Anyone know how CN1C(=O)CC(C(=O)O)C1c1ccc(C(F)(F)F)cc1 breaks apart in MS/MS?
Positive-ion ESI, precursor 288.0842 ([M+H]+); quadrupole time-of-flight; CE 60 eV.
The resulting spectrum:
109.045 = 8% | 115.055 = 33% | 116.062 = 35% | 125.040 = 4% | 127.036 = 7% | 133.046 = 60% | 144.082 = 4% | 145.026 = 7% | 145.045 = 40% | 153.053 = 4% | 159.042 = 11% | 163.036 = 17% | 164.044 = 43% | 165.051 = 37% | 182.034 = 23% | 183.043 = 100% | 188.069 = 33% | 211.036 = 5%
